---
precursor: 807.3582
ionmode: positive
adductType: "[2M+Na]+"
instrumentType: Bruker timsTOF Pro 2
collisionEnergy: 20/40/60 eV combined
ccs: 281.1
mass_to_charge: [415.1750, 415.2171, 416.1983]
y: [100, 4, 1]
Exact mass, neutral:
392.1848
Elemental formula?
C22H24N4O3
Label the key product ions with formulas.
415.1750 C22H24N4NaO3+
